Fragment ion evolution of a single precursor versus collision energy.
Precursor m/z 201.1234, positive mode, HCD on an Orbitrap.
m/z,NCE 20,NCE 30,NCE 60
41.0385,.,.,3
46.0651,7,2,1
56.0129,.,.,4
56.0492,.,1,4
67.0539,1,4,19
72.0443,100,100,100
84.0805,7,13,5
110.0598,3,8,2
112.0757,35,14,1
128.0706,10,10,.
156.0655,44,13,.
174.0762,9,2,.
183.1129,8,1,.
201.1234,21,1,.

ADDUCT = [M+H]+
FRAGMENTS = 156.0655 C7H10NO3+; 128.0706 C6H10NO2+; 112.0757 C6H10NO+; 84.0805 C5H10N+; 72.0443 C3H6NO+; 67.0539 C5H7+
FORMULA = C9H16N2O3
SMILES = CN(C)C(=O)N1CCC(C(=O)O)CC1
